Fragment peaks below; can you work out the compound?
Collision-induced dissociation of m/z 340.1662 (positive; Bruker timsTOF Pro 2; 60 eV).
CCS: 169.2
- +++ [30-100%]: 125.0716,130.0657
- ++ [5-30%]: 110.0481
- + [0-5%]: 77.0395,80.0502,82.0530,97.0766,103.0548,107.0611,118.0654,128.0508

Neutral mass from [M+H]+: 340.1662 - 1.0073 = 339.1589 Da.
10 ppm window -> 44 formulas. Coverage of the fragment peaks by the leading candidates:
C19H21N3O3 +1.9 ppm, 98%
C13H22N7O2P +4.9 ppm, 99%
C14H19F2N7O -8.8 ppm, 99%
Parsimony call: C19H21N3O3 (+1.9 ppm, RDBE 11) beats C13H22N7O2P, which covers the fragments equally but needs more heteroatom kinds.
Interpreting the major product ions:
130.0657 C9H8N+, loss of C10H14N2O3
125.0716 C6H9N2O+, loss of C13H13NO2
110.0481 C5H6N2O+, loss of C14H16NO2
107.0611 C6H7N2+, loss of C13H15NO3
103.0548 C8H7+, loss of C11H15N3O3
Fragment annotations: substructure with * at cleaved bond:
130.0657 *CC1CN(*)c2ccccc21
125.0716 *Nc1cccn(C)c1=O
110.0481 *Nc1cccn(*)c1=O
Which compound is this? 3-(1-acetyl-2,3-dihydro-1H-indol-3-yl)-N-(1-methyl-2-oxo-1,2-dihydropyridin-3-yl)propanamide, C19H21N3O3, SMILES CC(=O)N1CC(CCC(=O)Nc2cccn(C)c2=O)c2ccccc21.
